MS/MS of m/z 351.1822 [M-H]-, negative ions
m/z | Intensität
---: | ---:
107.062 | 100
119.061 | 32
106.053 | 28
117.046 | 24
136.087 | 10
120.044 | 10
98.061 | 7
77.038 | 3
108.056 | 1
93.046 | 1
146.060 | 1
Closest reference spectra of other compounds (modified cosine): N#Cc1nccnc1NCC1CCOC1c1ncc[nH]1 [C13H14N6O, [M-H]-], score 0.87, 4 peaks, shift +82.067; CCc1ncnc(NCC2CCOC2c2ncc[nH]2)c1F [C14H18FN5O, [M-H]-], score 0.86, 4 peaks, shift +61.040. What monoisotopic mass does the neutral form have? 352.1899. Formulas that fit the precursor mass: C12H28N6O4S (+0.6 ppm), C20H24N4O2 (-1.3 ppm), C18H23F3N4 (+5.7 ppm), C16H32O6S (-7.1 ppm), C17H27F3O4 (+9.5 ppm); 38 CHNOPSFCl formulas within 10 ppm. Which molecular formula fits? C20H24N4O2. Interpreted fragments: 136.087 C7H10N3-; 120.044 C7H6NO-; 119.061 C7H7N2-; 117.046 C7H5N2-; 107.062 C6H7N2-; 106.053 C6H6N2-; 98.061 C5H8NO-. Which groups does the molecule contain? amide; benzene ring; piperidine; pyrrolidine; imidazole. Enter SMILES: O=C(c1ccccc1)N1CCCC(C(=O)N2CCCC2c2ncc[nH]2)C1. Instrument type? Bruker timsTOF Pro 2. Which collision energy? 60 eV. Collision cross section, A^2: 183.7.
